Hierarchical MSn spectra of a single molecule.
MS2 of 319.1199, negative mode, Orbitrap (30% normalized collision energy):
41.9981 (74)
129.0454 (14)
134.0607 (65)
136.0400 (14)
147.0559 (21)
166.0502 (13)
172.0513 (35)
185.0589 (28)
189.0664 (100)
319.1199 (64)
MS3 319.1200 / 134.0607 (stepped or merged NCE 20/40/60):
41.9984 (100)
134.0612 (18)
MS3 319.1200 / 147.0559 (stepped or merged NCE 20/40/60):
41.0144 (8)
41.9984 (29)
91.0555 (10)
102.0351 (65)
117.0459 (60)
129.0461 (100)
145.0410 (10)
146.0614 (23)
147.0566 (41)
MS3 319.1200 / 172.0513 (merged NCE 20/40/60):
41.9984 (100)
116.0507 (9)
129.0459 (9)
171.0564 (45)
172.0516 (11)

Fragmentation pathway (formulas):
C18H15N4O2-, minus C10H7N3O gives C8H8NO-
C18H15N4O2-, minus C9H9NO gives C9H6N3O-
Adduct	[M-H]-
Formula	C18H16N4O2
Name	N-[2-(3-carbamoylphenyl)ethyl]quinoxaline-6-carboxamide
Smiles	NC(=O)c1cccc(CCNC(=O)c2ccc3nccnc3c2)c1
